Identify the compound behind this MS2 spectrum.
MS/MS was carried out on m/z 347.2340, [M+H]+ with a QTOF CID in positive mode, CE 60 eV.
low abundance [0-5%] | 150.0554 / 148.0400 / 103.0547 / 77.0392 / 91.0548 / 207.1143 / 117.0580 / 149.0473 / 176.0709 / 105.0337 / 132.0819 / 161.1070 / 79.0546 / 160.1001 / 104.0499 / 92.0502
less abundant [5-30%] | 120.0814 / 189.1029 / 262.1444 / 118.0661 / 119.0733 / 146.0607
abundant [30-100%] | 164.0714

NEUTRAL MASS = 346.2256
FRAGMENTS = 262.1444 C15H20NO3+; 189.1029 C11H13N2O+; 164.0714 C9H10NO2+; 150.0554 C8H8NO2+; 146.0607 C9H8NO+; 120.0814 C8H10N+; 119.0733 C8H9N+; 118.0661 C8H8N+
DIAGNOSTIC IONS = 77.0392 = phenyl
FORMULA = C20H30N2O3
SMILES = C(=O)(OCC1CCCCO1)c1ccc(N2CCN(C(C)C)CC2)cc1
